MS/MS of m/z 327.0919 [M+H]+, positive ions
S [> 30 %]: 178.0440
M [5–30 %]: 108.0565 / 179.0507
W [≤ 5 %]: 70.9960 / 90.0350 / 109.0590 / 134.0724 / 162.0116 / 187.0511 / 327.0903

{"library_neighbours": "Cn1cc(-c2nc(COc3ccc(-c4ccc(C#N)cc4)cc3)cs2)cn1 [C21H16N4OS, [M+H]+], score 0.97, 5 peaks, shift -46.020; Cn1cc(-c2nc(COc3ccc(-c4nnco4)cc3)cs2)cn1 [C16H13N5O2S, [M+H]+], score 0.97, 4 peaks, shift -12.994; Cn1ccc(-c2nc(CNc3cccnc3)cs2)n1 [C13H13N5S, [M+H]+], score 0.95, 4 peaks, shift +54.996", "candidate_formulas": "C14H19N2O3PS (-2.4 ppm), C10H13F3N4O5 (+2.5 ppm), C16H14N4O2S (+2.7 ppm), C12H19FO7S (+3.3 ppm), C13H15F5N2S (-9.2 ppm); 82 CHNOPSFCl formulas within 10 ppm", "formula": "C16H14N4O2S", "fragments": "178.0440 C8H8N3S+", "groups": "methoxy; nitrile; benzene ring; pyrazole; thiazole", "smiles": "c1(OCc2csc(-c3cnn(C)c3)n2)ccc(C#N)cc1OC", "instrument": "Bruker timsTOF Pro 2", "collision_energy": "stepped 20/40/60 eV", "ccs": "178.5"}
